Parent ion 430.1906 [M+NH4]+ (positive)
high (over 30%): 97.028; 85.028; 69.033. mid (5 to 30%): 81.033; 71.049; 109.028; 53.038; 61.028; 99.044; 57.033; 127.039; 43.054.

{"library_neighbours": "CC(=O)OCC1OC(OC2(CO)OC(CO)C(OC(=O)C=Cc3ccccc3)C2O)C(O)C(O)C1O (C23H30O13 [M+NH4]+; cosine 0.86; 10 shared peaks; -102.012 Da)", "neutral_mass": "412.1581", "candidate_formulas": "C24H20F4N2 (+1.2 ppm), C14H27F3O10 (+2.8 ppm), C16H28O12 (-3.2 ppm), C10H26F2N6O7S (+3.9 ppm), C14H26F5N2O4P (+4.2 ppm); 80 CHNOPSFCl formulas within 5 ppm", "formula": "C16H28O12", "fragments": "97.028 C5H5O2+, 85.028 C4H5O2+, 81.033 C5H5O+, 71.049 C4H7O+, 69.033 C4H5O+", "smiles": "CC(C)C(=O)OC1C(O)C(CO)OC(OC2OC(CO)C(O)C(O)C2O)C1O", "instrument": "Orbitrap ID-X", "collision_energy": "NCE 60"}
